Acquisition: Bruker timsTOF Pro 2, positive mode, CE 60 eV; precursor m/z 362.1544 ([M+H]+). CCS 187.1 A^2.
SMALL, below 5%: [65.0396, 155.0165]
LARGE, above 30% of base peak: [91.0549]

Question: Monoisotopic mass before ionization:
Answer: 361.1460
Question: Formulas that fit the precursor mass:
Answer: C17H28ClNO3S (-2.0 ppm), C18H23N3O3S (+3.1 ppm), C19H16FN7 (+5.5 ppm), C15H27N3O3S2 (-6.3 ppm), C12H28NO9P (-8.4 ppm); 76 CHNOPSFCl formulas within 10 ppm
Question: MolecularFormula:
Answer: C18H23N3O3S
Question: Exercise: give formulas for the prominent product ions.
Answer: 91.0549 C7H7+
Question: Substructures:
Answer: sulfonamide, benzene ring, piperidine
Question: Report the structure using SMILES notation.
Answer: Cc1cccc(S(=O)(=O)N2CCCCC2c2nnc(C3CCC3)o2)c1
